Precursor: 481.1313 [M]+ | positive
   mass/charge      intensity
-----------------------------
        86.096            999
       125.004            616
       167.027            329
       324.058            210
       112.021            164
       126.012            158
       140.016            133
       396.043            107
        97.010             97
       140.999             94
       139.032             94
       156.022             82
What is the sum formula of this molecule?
C19H25N6O5S2+
Which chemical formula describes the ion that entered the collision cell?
C19H25N6O5S2+
Annotated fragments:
396.043 C14H14N5O5S2+, 324.058 C12H14N5O2S2+, 167.027 C7H7N2OS+, 140.016 C6H6NOS+, 139.032 C6H7N2S+, 126.012 C4H4N3S+, 112.021 C5H6NS+, 86.096 C5H12N+
What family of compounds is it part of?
Beta lactams
Identify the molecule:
cefepime
Give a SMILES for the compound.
CON=C(C(=O)NC1C(=O)N2C(C(=O)O)=C(C[N+]3(C)CCCC3)CSC12)c1csc(N)n1
Instrument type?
Orbitrap ID-X
CE:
NCE 15/20/60 merged
